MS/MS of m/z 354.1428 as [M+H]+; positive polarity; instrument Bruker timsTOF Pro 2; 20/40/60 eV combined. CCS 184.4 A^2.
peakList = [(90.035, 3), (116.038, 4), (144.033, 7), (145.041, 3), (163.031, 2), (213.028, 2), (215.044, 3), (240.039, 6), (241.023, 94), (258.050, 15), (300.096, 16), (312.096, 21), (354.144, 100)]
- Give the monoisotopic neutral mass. 353.1351
- From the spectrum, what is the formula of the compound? C17H18F3N3O2
- Major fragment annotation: 312.096 C14H13F3N3O2+, 300.096 C13H13F3N3O2+, 258.050 C10H7F3N3O2+, 241.023 C10H4F3N2O2+, 240.039 C10H5F3N3O+
- In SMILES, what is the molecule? CC(C)N(C(=O)c1ccc(-c2noc(C(F)(F)F)n2)cc1)C1CCC1
